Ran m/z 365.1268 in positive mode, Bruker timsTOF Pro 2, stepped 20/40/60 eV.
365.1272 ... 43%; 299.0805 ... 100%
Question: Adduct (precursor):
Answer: [M+Na]+
Question: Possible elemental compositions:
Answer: C19H19FN2O3 (-1.1 ppm), C17H19ClN6 (+4.7 ppm), C16H23ClN2O4 (+8.6 ppm); 66 CHNOPSFCl formulas within 10 ppm
Question: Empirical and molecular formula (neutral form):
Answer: C19H19FN2O3
Question: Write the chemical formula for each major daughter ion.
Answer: 299.0805 C14H13FN2NaO3+
Question: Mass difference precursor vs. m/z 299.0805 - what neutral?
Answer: C5H6
Question: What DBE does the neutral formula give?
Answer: 11
Question: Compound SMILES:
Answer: CN(Cc1cccc(F)c1)C(=O)CN1C(=O)C2C3C=CC(C3)C2C1=O
